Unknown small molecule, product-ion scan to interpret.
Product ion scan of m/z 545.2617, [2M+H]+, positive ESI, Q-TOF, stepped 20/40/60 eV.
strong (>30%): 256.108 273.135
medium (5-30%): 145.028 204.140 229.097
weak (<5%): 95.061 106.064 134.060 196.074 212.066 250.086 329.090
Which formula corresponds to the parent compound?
C14H16N4O2
Structure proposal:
CCc1[nH]ncc1NC(=O)c1cccc(C(N)=O)c1C
Putative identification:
N1-(5-ethyl-1H-pyrazol-4-yl)-2-methylbenzene-1,3-dicarboxamide
